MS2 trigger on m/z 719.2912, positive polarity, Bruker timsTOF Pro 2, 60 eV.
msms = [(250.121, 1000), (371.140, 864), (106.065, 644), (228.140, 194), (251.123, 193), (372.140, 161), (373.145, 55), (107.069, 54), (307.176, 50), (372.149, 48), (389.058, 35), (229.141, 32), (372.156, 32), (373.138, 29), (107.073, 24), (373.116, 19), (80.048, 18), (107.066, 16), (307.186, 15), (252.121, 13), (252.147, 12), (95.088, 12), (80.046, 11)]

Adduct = [2M+Na]+
Formula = C18H24N2O3S
Precursor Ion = C36H48N4NaO6S2+
Fragments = 371.140 C18H24N2NaO3S+, 250.121 C15H17NNaO+, 106.065 C7H8N+
Smiles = C=CCNS(=O)(=O)Cc1ccc(NC(=O)C2CC3CCC2C3)cc1
